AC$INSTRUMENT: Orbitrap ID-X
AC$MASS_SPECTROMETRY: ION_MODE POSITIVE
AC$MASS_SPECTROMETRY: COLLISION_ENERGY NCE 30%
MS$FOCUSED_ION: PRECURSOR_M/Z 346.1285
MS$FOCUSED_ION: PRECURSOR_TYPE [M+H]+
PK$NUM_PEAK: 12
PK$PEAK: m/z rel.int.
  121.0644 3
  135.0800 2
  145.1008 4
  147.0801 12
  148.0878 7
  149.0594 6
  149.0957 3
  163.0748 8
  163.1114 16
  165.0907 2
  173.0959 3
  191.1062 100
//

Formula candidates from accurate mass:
C18H19NO6 (0.0 ppm), C11H22ClF2N5OS (+3.1 ppm), C11H16F5N5O2 (-3.5 ppm); 35 CHNOPSFCl formulas within 5 ppm
Anyone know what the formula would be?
C18H19NO6
Fragment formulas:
191.1062 C12H15O2+; 163.1114 C11H15O+; 147.0801 C10H11O+
Neutral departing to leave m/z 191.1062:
C6H5NO4
What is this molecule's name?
5-{[(5-ethoxy-2-methyl-2,3-dihydro-1-benzofuran-6-yl)methyl]carbamoyl}furan-2-carboxylic acid
Identify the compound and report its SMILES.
CCOc1cc2c(cc1CNC(=O)c1ccc(C(=O)O)o1)OC(C)C2
